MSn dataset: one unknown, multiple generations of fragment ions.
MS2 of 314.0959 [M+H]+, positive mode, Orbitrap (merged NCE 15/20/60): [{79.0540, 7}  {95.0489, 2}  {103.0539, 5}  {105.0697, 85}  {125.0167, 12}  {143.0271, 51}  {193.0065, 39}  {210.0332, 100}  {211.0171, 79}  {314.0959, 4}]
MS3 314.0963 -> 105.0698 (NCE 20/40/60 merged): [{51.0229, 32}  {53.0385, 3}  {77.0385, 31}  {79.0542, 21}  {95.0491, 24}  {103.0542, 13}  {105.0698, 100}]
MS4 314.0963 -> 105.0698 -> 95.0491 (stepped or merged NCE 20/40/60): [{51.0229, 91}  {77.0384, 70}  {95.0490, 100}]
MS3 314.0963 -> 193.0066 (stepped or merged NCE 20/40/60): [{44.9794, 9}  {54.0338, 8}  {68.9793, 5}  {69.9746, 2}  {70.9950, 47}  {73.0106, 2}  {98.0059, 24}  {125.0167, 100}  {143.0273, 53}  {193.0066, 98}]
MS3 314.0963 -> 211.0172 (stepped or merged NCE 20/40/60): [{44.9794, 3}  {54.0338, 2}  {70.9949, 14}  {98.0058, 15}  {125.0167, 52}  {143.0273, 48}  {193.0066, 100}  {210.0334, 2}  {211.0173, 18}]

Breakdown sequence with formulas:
C16H16N3O2S+ -(C8H7N3O2S)-> C8H9+
C16H16N3O2S+ -(C8H11N)-> C8H5N2O2S+
Elemental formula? C16H15N3O2S. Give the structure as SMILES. Cc1csc2ncc(C(=O)NC(C)c3ccccc3)c(=O)n12.
